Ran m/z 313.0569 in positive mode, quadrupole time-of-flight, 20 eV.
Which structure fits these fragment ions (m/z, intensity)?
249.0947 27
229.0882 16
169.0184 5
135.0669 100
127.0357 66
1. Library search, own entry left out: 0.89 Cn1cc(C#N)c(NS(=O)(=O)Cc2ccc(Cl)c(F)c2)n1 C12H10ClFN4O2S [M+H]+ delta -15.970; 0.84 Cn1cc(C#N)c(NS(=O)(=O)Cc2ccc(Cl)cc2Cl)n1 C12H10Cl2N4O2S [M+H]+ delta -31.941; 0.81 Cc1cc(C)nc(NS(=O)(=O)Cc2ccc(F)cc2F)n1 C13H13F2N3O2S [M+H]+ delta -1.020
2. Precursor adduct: [M+H]+
3. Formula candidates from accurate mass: C12H10F2N4O2S (+1.2 ppm), C14H11ClF2N2O2 (+6.1 ppm), C14H8F4N2O2 (-8.2 ppm); 80 CHNOPSFCl formulas within 10 ppm
4. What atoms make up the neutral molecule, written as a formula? C12H10F2N4O2S
5. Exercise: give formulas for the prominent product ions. 169.0184 C5H5N4OS+; 127.0357 C7H5F2+
6. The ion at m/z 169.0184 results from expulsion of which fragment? C7H6F2O
7. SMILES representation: Cc1n[nH]c(NS(=O)(=O)Cc2ccc(F)cc2F)c1C#N
